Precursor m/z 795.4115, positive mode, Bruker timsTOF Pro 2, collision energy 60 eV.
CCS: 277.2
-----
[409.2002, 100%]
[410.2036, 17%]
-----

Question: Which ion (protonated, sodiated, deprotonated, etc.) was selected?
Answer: [2M+Na]+
Question: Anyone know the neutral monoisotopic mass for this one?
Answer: 386.2107
Question: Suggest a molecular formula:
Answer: C24H26N4O
Question: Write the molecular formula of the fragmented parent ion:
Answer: C48H52N8NaO2+
Question: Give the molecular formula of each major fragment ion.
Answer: 409.2002 C24H26N4NaO+
